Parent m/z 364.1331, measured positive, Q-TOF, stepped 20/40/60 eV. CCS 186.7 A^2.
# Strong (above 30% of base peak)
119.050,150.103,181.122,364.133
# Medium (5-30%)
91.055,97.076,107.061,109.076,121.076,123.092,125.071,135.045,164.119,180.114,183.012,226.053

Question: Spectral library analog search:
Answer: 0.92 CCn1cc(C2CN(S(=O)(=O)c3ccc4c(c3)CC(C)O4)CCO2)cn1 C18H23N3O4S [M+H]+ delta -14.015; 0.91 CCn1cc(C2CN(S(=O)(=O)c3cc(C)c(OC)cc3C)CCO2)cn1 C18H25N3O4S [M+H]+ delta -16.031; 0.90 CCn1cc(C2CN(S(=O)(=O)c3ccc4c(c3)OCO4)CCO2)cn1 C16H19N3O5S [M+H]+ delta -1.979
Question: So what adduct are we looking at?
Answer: [M+H]+
Question: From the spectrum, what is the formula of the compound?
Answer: C17H21N3O4S
Question: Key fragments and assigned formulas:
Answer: 183.012 C8H7O3S+; 180.114 C9H14N3O+; 150.103 C8H12N3+; 119.050 C8H7O+; 91.055 C7H7+
Question: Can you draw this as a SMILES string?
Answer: CCn1cc(C2CN(S(=O)(=O)c3ccc4c(c3)CCO4)CCO2)cn1
